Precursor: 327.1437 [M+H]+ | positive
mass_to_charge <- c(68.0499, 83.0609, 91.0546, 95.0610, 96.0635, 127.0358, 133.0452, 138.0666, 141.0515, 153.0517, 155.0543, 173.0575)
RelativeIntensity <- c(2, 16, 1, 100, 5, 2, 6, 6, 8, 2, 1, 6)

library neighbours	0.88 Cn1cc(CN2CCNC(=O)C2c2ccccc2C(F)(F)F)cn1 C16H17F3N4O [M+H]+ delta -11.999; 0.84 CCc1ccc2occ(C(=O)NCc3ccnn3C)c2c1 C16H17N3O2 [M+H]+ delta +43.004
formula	C15H17F3N4O
fragments	173.0575 C9H8F3+, 141.0515 C8H7F2+, 138.0666 C6H8N3O+, 133.0452 C9H6F+, 83.0609 C4H7N2+
groups	urea, benzene ring, pyrazole, trifluoromethyl
smiles	Cc1cc(C(F)(F)F)ccc1CNC(=O)NCc1cnn(C)c1
name	3-[(1-methyl-1H-pyrazol-4-yl)methyl]-1-{[2-methyl-4-(trifluoromethyl)phenyl]methyl}urea
instrument	Bruker timsTOF Pro 2
collision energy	60 eV
ccs	167.7
